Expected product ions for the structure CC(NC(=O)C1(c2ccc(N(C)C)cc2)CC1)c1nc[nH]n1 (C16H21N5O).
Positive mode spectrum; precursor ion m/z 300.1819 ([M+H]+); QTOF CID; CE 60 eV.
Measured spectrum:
- 5 to 30%: 115.055 [C9H7+] 116.063 [C9H8+] 117.064 130.066 [C9H8N+] 131.074 [C9H9N+] 158.097 [C11H12N+] 159.104 [C11H13N+]
- over 30%: 144.082 [C10H10N+]
